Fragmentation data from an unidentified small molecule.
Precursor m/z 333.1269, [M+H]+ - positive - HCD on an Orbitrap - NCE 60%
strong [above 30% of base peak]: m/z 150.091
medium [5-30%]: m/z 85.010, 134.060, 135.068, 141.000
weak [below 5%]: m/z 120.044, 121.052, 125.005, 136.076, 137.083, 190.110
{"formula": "C17H20N2O3S", "groups": "carboxylic acid, methoxy, tertiary amine, aniline nitrogen, benzene ring, piperazine, thiophene", "smiles": "COc1ccccc1N1CCN(Cc2ccsc2C(=O)O)CC1"}
